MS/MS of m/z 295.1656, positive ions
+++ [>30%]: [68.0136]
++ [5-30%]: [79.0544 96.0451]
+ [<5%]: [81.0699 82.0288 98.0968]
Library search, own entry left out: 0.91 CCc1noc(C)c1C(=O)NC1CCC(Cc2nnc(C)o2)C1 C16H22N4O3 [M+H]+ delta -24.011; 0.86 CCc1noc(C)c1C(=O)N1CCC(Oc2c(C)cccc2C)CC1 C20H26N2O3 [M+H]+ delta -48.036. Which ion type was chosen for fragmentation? [M+H]+. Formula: C15H22N2O4. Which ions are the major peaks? 98.0968 C6H12N+, 96.0451 C5H6NO+, 82.0288 C4H4NO+, 81.0699 C6H9+, 79.0544 C6H7+, 68.0136 C3H2NO+. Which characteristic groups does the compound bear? ester; amide; methoxy. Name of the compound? methyl 1-(3-ethyl-5-methyl-1,2-oxazole-4-amido)cyclohexane-1-carboxylate. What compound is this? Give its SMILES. CCc1noc(C)c1C(=O)NC1(C(=O)OC)CCCCC1. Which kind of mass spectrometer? Bruker timsTOF Pro 2. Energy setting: 60 eV. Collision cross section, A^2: 166.2.
